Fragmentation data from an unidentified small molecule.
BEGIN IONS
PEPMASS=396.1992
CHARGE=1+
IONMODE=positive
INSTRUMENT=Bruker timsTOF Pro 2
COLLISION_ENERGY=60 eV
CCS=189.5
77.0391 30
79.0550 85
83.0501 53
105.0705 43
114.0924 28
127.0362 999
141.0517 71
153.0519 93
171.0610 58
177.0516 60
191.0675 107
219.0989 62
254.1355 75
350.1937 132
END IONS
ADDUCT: [M+H]+
FORMULA: C21H27F2NO4
SMILES: CC(C)(CC(=O)O)CC(=O)N1C2CCC1CC(O)(Cc1ccc(F)cc1F)C2
